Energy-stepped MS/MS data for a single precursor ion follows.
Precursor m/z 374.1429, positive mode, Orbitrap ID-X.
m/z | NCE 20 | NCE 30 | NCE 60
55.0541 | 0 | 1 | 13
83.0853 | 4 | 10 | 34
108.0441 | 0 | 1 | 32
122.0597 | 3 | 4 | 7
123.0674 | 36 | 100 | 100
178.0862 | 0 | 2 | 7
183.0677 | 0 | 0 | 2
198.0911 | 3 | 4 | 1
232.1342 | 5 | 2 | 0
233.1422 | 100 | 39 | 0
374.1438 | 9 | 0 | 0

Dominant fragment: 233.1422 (C14H19NO2+) at low energy, 123.0674 (C7H9NO+) at high energy.
1. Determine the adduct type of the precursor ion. [M+H]+
2. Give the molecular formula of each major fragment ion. 233.1422 C14H19NO2+; 123.0674 C7H9NO+; 83.0853 C6H11+; 55.0541 C4H7+
3. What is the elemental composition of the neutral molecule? C20H23NO4S
4. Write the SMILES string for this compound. C1CCC(C(=O)N(c2ccc(OC)cc2)S(=O)(=O)c2ccccc2)CC1
